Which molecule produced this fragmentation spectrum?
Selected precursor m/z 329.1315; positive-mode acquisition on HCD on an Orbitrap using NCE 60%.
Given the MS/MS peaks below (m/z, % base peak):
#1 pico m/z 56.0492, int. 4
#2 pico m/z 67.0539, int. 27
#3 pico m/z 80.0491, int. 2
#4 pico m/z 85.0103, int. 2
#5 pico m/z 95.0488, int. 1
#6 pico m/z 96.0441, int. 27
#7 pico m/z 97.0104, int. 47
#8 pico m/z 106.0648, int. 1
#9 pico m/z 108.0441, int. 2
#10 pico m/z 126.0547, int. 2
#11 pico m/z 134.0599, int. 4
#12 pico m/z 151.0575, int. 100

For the [M+H]+ case the neutral comes to 329.1315 - 1.0073 = 328.1242 Da.
Within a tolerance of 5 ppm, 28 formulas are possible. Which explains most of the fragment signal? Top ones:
C18H20N2O2S -1.0 ppm, 100%
C11H17FN8OS +3.7 ppm, 99%
C15H21FN2O3S -4.5 ppm, 100%
Tie-break: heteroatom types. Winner C18H20N2O2S (-1.0 ppm, RDBE 10); runner-up C15H21FN2O3S needs more element kinds.
Diagnostic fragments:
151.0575 C9H11S+, loss of C9H10N2O2
134.0599 C8H8NO+, loss of C10H13NOS
97.0104 C5H5S+, loss of C13H16N2O2
96.0441 C5H6NO+, loss of C13H15NOS
67.0539 C5H7+, loss of C13H14N2O2S
56.0492 C3H6N+, loss of C15H15NO2S
Answer: C18H20N2O2S, O=C(N1CC(Oc2cccnc2)C1)C1(c2cccs2)CCCC1
